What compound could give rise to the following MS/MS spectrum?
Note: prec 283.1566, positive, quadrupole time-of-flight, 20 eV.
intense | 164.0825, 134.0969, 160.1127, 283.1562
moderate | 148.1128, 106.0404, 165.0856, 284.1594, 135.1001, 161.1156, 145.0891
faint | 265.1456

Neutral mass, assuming [M+H]+: 283.1566 - 1.0073 = 282.1493 Da.
Tolerance 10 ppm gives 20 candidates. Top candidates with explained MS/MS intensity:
C13H19FN4O2 +0.4 ppm, 91%
C16H18N4O +4.5 ppm, 92%
C13H22N4OS -7.5 ppm, 91%
Formula C16H18N4O matches the most product ion signal (+4.5 ppm, 10 rings plus double bonds).
The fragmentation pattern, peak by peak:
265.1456 C16H17N4+, loss of water (H2O)
164.0825 C8H10N3O+, loss of C8H9N
160.1127 C11H14N+, loss of C5H5N3O
148.1128 C10H14N+, loss of C6H5N3O
145.0891 C10H11N+, loss of C6H8N3O
134.0969 C9H12N+, loss of C7H7N3O
106.0404 C5H4N3+, loss of C11H15NO
Best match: CC1CN(C)c2ccccc2CN1C(=O)c1cnccn1 [C16H18N4O]
